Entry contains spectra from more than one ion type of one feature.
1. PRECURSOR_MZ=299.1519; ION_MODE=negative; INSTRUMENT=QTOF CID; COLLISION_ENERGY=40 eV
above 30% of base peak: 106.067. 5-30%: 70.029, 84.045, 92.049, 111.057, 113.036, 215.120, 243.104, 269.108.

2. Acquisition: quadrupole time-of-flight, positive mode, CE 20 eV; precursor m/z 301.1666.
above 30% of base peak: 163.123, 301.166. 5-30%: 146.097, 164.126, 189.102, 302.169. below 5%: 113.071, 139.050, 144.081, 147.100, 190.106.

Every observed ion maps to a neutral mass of 300.1592 from 299.1519 as [M-H]-; 300.1593 from 301.1666 as [M+H]+.
Q: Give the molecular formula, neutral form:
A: C16H20N4O2
Q: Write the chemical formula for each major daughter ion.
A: from the [M-H]- precursor, 269.108 C14H13N4O2-; 111.057 C5H7N2O-; 106.067 C7H8N-; 84.045 C4H6NO-; 70.029 C3H4NO-
Q: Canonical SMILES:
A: Cc1noc(C)c1NC(=O)NC1CCN(c2ccccc2)C1
